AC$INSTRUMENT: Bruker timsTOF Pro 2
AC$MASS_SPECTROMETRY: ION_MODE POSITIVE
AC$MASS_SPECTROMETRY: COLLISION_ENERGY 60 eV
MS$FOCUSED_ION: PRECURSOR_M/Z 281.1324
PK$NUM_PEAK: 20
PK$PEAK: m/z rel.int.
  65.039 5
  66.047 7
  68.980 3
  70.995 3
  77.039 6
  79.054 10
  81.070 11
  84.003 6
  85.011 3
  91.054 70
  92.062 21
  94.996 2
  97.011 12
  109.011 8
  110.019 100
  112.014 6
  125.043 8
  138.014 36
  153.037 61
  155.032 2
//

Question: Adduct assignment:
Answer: [M+H]+
Question: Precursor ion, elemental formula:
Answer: C14H21N2O2S+
Question: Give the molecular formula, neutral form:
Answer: C14H20N2O2S
Question: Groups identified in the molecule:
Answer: amide, lactam, thiophene
Question: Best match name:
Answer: 5-ethyl-4-methyl-N-(7-oxoazepan-4-yl)thiophene-2-carboxamide
Question: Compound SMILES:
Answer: CCc1sc(C(=O)NC2CCNC(=O)CC2)cc1C
